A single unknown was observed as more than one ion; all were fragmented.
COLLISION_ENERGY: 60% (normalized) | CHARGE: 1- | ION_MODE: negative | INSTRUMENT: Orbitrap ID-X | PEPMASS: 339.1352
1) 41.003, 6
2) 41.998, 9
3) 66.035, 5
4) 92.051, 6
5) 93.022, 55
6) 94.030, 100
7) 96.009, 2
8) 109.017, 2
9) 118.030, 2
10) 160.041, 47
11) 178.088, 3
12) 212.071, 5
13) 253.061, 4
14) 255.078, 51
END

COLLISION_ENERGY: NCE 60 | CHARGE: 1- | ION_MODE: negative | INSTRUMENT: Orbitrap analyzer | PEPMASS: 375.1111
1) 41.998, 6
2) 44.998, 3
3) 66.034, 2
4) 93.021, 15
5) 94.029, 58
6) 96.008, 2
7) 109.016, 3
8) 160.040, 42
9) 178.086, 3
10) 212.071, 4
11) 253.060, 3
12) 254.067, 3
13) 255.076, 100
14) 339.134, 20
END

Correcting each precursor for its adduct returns 340.1425 from 339.1352 as [M-H]-; 340.1417 from 375.1111 as [M+Cl]-.
Q: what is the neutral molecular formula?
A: C19H20N2O4
Q: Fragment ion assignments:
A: from the [M-H]- precursor, 255.078 C14H11N2O3-, 160.041 C9H6NO2-, 94.030 C5H4NO-, 93.022 C5H3NO-, 41.998 CNO-
Q: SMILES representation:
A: CC(=O)c1ccc(NC(=O)c2ccnc(OC3CCOCC3)c2)cc1
